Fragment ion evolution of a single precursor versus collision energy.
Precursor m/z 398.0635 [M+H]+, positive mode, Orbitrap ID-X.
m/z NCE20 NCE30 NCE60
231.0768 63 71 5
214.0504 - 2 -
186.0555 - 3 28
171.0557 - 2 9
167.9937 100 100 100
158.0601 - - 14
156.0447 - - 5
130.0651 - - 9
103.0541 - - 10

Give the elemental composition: C19H15N3O3S2. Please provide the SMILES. COc1cc(C=C(C#N)C(N)=O)cc(CSc2nc3ccccc3s2)c1O. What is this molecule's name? Tyrphostin AG 825.
